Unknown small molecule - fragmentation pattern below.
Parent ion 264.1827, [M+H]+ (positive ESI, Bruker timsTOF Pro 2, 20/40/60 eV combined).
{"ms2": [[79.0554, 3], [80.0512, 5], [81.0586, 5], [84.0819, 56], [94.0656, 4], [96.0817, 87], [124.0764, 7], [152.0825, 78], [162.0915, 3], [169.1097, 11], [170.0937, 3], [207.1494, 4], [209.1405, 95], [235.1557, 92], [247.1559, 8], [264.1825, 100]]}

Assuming [M+H]+, what neutral mass results? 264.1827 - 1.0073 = 263.1754 Da.
7 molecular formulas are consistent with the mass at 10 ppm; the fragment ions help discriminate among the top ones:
C10H22FN5O2 -1.3 ppm, 46%
C13H21N5O +3.1 ppm, 84%
C11H26N3O2P -3.2 ppm, 23%
C13H29NS2 +4.9 ppm, 42%
C12H25NO5 +8.2 ppm, 22%
Selected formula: C13H21N5O (error +3.1 ppm, RDBE 6).
What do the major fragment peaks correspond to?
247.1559 C13H19N4O+, loss of ammonia (H3N)
235.1557 C12H19N4O+, loss of CH3N
209.1405 C10H17N4O+, loss of C3H5N
169.1097 C7H13N4O+, loss of C6H9N
152.0825 C7H10N3O+, loss of C6H12N2
96.0817 C6H10N+, loss of C7H12N4O
84.0819 C5H10N+, loss of C8H12N4O
Assign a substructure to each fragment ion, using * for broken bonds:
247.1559 *C1CC12CC(NC(=O)c1nnn(CC)c1CC)C2
235.1557 *CC1(*)CC(NC(=O)c2nnn(CC)c2CC)C1
209.1405 *CC(C*)NC(=O)c1nnn(CC)c1CC
169.1097 *NC(=O)c1nnn(CC)c1CC
ID: CCc1c(C(=O)NC2CC3(C2)CC3N)nnn1CC  FORMULA: C13H21N5O
A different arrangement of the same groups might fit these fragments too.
